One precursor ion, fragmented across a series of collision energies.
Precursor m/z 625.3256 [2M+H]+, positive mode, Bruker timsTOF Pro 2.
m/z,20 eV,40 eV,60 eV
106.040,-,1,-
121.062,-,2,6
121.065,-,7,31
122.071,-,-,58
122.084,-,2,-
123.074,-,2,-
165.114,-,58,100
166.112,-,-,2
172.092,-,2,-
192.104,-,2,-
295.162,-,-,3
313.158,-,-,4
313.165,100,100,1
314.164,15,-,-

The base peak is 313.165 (C17H21N4O2+) when the collision energy is low and 165.114 (C8H13N4+) when it is high.
FRAGMENTS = 313.165 C17H21N4O2+, 165.114 C8H13N4+, 122.071 C6H8N3+, 121.065 C8H9O+
FORMULA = C17H20N4O2
SMILES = C(=O)(Cc1cccc(OC)c1)N1CCN(c2ncccn2)CC1
NAME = 2-(3-methoxyphenyl)-1-[4-(pyrimidin-2-yl)piperazin-1-yl]ethan-1-one
